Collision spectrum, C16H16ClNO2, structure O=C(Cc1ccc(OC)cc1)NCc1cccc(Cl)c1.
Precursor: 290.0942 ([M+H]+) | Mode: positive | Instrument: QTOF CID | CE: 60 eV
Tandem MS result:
mz,intensity
77.0389,2
89.0388,34
90.0464,12
99.0000,22
121.0653,7
125.0156,100
